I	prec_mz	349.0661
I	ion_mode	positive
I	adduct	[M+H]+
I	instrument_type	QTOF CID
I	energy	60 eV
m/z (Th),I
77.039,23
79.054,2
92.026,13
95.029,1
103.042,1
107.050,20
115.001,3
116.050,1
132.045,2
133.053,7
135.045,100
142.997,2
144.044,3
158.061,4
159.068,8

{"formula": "C16H13FN2O4S", "smiles": "c1(-c2nc(CS(=O)(=O)c3ccc(F)cc3)no2)ccc(OC)cc1"}
